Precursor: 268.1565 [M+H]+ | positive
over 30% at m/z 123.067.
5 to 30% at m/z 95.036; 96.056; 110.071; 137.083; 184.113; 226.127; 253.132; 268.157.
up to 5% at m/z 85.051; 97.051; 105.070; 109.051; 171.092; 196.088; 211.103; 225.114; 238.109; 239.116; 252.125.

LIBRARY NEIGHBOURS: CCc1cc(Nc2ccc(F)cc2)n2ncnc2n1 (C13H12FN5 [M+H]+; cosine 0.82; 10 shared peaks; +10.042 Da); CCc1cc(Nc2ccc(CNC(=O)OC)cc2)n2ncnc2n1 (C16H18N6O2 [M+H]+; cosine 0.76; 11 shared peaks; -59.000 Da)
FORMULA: C15H17N5
FRAGMENTS: 253.132 C14H15N5+, 238.109 C13H12N5+
SMILES: CCc1ccc(Nc2cc(CC)nc3ncnn23)cc1
INSTRUMENT: Bruker timsTOF Pro 2
COLLISION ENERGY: 40 eV
CCS: 166.5
